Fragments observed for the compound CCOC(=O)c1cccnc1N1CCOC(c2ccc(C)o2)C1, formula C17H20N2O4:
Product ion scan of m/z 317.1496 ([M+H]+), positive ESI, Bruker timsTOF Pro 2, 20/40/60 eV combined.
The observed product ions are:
mz,intensity,formula
317.150,999,C17H21N2O4+
147.056,686,C8H7N2O+
193.098,298,C10H13N2O2+
183.056,277,
221.093,194,C11H13N2O3+
198.079,163,C12H10N2O+
165.067,153,C8H9N2O2+
78.034,146,C5H4N+
155.061,140,
272.115,127,C15H16N2O3+
106.029,82,C6H4NO+
119.061,79,C7H7N2+
